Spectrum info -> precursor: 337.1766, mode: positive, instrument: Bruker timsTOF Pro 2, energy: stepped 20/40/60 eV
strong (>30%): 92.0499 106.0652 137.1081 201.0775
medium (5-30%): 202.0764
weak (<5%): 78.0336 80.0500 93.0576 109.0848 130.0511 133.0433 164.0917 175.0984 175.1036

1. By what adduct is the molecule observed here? [M+H]+
2. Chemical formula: C18H20N6O
3. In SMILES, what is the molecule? CC(c1ccccn1)N(C)C(=O)Nc1ccn(Cc2ccccn2)n1
